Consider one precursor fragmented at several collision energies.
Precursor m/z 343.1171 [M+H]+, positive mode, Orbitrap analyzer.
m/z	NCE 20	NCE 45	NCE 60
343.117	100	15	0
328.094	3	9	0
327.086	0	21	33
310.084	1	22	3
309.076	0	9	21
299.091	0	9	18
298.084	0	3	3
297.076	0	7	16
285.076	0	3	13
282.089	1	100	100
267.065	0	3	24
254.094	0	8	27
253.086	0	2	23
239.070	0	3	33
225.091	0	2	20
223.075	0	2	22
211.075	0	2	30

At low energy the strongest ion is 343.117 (C19H19O6+), but at high energy 282.089 (C17H14O4+) outgrows it.
MolecularFormula:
C19H18O6
Natural-product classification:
Shikimates and Phenylpropanoids / Flavonoids
Best-matching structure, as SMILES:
c1cc(-c2oc3cc(OC)cc(OC)c3c(=O)c2OC)ccc1OC
Proposed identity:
Tetramethylkaempferol
